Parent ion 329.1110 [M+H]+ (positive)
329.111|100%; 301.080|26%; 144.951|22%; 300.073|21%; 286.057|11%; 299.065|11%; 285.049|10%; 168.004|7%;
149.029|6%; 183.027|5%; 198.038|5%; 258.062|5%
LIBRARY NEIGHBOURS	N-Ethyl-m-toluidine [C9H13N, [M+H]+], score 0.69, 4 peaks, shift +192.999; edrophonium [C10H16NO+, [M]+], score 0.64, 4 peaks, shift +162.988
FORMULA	C18H17FN2OS
FRAGMENTS	301.080 C16H14FN2OS+, 300.073 C16H13FN2OS+, 299.065 C16H12FN2OS+, 286.057 C15H11FN2OS+, 285.049 C15H10FN2OS+
SMILES	CCn1c(-c2ccc(OC)c(F)c2)csc1=Nc1ccccc1
INSTRUMENT	Orbitrap ID-X
COLLISION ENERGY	NCE 20/45/60 merged
